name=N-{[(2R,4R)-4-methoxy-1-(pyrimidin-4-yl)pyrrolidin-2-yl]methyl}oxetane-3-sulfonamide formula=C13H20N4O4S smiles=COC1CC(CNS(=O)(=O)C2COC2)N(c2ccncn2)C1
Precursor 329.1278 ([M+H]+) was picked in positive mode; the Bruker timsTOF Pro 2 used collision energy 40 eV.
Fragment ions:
moz 96.056 height 6.7
moz 108.056 height 10.2
moz 120.057 height 26.0
moz 121.064 height 40.8
moz 137.059 height 9.4
moz 146.072 height 6.8
moz 148.088 height 8.2
moz 149.096 height 26.6
moz 152.083 height 23.4
moz 160.088 height 22.3
moz 179.106 height 28.2
moz 192.114 height 25.5
moz 207.125 height 12.9
moz 267.092 height 11.5
moz 299.119 height 100.0
moz 329.129 height 29.8
